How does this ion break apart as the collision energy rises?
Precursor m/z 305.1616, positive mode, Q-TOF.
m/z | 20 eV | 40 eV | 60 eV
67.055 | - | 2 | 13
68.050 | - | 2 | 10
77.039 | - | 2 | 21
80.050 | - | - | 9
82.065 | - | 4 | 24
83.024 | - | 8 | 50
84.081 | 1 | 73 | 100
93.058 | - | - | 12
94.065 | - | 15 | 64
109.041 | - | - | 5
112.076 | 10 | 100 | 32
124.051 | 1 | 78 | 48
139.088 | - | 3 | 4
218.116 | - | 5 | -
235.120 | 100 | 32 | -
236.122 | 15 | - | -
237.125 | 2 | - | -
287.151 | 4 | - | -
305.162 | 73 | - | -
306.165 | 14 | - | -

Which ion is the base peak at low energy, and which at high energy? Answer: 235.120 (C11H15N4O2+) and 84.081 (C5H10N+), respectively.
1. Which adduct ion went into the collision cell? [M+H]+
2. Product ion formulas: 235.120 C11H15N4O2+, 124.051 C5H6N3O+, 112.076 C6H10NO+, 94.065 C6H8N+, 93.058 C6H7N+, 84.081 C5H10N+, 83.024 C3H3N2O+, 82.065 C5H8N+
3. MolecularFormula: C15H20N4O3
4. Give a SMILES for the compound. Cc1nc(-c2noc(C3CCN(C(=O)C(C)C)CC3)n2)co1
